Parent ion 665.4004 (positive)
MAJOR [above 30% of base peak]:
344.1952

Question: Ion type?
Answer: [2M+Na]+
Question: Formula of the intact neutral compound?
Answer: C17H27N3O3
Question: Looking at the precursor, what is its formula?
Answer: C34H54N6NaO6+
Question: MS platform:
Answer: Bruker timsTOF Pro 2
Question: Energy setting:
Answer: 40 eV
Question: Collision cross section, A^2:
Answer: 267.9
